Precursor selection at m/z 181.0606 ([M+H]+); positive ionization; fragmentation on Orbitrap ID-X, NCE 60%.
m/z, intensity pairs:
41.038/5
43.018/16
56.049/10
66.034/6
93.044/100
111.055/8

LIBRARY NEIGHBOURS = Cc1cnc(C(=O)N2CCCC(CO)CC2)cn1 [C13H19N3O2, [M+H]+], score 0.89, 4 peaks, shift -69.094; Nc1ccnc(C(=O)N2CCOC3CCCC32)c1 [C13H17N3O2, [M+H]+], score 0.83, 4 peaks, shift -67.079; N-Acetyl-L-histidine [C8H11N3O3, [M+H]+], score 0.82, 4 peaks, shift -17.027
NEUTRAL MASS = 180.0535
FORMULA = C8H8N2O3
FRAGMENTS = 111.055 C5H7N2O+; 93.044 C5H5N2+; 43.018 C2H3O+
GROUPS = carboxylic acid, amide, pyridine
SMILES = CC(=O)Nc1cccc(C(=O)O)n1
NAME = 6-Acetamidopicolinic acid
